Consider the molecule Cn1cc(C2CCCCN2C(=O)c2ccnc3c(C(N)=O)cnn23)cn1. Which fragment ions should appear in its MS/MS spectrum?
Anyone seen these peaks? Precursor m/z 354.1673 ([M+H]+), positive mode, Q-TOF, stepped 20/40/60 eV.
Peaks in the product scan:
[95.062,7%] [C5H7N2+];
[118.040,10%] [C6H4N3+];
[144.020,2%] [C7H2N3O+];
[146.036,83%] [C7H4N3O+];
[149.108,10%] [C9H13N2+];
[192.115,6%] [C10H14N3O+];
[226.073,4%] [C11H8N5O+];
[255.087,2%] [C13H11N4O2+];
[337.141,100%] [C17H17N6O2+];
[354.166,2%] [C17H20N7O2+]
CCS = 212.3
